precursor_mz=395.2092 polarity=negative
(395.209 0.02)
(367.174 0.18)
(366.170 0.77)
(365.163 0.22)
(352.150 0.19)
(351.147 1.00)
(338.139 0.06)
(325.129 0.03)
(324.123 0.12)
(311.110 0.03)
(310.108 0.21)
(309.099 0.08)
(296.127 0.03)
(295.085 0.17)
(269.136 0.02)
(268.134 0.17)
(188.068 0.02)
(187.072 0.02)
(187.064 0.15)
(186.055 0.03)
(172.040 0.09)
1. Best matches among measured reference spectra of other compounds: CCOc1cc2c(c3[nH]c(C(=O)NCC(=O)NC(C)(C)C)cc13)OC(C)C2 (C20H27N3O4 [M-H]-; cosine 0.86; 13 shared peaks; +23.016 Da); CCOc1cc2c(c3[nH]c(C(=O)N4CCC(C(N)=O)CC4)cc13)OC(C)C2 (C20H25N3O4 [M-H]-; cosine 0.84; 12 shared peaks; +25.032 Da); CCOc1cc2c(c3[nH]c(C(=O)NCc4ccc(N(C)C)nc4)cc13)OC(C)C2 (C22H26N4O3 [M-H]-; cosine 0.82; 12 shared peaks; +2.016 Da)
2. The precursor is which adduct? [M-H]-
3. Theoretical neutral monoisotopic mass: 396.2161
4. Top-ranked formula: C22H28N4O3
5. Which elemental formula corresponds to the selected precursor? C22H27N4O3-
6. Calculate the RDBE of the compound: 11
7. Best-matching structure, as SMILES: CCOc1cc2c(c3[nH]c(C(=O)Nc4cc(C)nn4C(C)(C)C)cc13)OC(C)C2
8. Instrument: Bruker timsTOF Pro 2
9. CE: 40 eV
10. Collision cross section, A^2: 210.3
